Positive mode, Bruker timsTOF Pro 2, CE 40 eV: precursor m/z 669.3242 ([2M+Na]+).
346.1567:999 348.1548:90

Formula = C16H25N3O2S
Precursor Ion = C32H50N6NaO4S2+
